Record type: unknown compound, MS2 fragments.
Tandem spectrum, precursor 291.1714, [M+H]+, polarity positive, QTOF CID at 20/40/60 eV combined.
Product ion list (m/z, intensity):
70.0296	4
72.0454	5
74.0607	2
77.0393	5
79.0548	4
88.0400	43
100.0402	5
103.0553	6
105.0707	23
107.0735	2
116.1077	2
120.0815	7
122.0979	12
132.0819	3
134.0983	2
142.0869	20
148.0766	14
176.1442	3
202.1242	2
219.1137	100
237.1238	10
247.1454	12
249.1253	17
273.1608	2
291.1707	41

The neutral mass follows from [M+H]+ as 291.1714 - 1.0073 = 290.1641 Da.
There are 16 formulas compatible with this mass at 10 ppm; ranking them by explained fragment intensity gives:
C16H22N2O3 +3.7 ppm, 100%
C10H23N6O2P +7.3 ppm, 93%
C9H19FN8O2 +9.0 ppm, 93%
C9H22N8OS +1.4 ppm, 73%
best_formula=C16H22N2O3 ppm_error=+3.7 rdbe=7
Top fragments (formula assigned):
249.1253 C13H17N2O3+, loss of C3H6
219.1137 C12H15N2O2+, loss of C4H8O
142.0869 C7H12NO2+, loss of C9H11NO
105.0707 C8H9+, loss of C8H14N2O3
88.0400 C3H6NO2+, loss of C13H17NO
Annotation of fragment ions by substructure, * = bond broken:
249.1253 *COCCN(*)C(=O)C(=O)Nc1cccc(C)c1C
142.0869 *C(=O)N1CCOCCC1C
105.0707 *c1cccc(C)c1C
Candidate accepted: Cc1cccc(NC(=O)C(=O)N2CCOCCC2C)c1C, C16H22N2O3.
